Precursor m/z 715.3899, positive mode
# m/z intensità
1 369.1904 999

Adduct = [2M+Na]+
Formula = C18H26N4O3
Fragments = 369.1904 C18H26N4NaO3+
Instrument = Bruker timsTOF Pro 2
Collision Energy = 40 eV
Ccs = 270.1
